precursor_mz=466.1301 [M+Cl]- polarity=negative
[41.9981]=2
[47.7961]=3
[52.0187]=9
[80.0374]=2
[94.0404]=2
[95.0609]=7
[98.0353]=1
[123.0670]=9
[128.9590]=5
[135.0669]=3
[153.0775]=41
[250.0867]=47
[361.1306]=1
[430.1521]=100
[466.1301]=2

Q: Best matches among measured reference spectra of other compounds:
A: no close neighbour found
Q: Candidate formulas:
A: C23H21N5O4 (+3.1 ppm), C23H21F4N3O (-3.2 ppm), C23H29NO3S2 (+4.2 ppm), C20H31ClNO5P (-5.0 ppm); 82 CHNOPSFCl formulas within 5 ppm
Q: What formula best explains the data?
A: C23H21N5O4
Q: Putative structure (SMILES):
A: COC(=O)c1cccc(C#Cc2cccc(NC(=O)N3CCn4nnc(CO)c4C3)c2)c1
Q: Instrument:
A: Orbitrap ID-X
Q: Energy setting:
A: NCE 15/20/60 merged
